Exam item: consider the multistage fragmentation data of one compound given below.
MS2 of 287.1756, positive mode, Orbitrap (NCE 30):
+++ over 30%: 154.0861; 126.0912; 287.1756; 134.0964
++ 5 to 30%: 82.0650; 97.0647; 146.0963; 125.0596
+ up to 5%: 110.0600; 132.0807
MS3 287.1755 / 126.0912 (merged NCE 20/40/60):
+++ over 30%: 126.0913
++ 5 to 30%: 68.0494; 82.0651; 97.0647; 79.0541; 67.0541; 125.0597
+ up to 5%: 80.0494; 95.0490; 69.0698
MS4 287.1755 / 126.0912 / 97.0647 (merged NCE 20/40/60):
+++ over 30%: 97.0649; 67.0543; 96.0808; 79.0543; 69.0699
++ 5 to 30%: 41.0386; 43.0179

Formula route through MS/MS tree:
C17H23N2O2+, minus C10H11NO gives C7H12NO+, minus CH3N gives C6H9O+
Adduct: [M+H]+
Formula: C17H22N2O2
Name: rac-2-[(3aR,7aR)-octahydropyrano[3,4-c]pyrrole-3a-carbonyl]-1,2,3,4-tetrahydroisoquinoline
Smiles: O=C(N1CCc2ccccc2C1)C12CNCC1CCOC2
